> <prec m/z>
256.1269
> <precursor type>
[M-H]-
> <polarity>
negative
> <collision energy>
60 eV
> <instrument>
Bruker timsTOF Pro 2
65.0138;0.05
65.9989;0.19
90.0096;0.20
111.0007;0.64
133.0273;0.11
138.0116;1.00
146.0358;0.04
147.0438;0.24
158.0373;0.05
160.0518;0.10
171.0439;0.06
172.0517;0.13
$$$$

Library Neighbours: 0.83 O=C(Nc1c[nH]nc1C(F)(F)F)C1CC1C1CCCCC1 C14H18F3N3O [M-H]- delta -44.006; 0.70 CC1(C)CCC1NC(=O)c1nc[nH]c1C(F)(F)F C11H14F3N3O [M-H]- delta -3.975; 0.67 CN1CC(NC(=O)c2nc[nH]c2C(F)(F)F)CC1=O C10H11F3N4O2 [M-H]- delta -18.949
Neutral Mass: 257.1340
Formula: C12H17F2N3O
Smiles: O=C(c1c[nH]nc1C(F)F)N1CCCCCCC1
